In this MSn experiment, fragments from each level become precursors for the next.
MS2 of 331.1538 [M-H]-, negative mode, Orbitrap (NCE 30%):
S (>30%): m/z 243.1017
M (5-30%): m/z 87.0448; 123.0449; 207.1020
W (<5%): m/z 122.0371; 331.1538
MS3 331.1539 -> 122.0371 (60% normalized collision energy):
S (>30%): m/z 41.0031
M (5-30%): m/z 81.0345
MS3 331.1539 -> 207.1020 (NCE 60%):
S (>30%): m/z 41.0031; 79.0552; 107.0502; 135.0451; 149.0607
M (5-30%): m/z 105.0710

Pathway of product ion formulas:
C19H23O5- -(C12H17O3)-> C7H6O2-
C19H23O5- -(C7H8O2)-> C12H15O3-
{"formula": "C19H24O5", "class": "Diphenylethers", "smiles": "Cc1cc(O)cc(Oc2cc(C)c(CC(O)C(C)(C)O)c(O)c2)c1"}
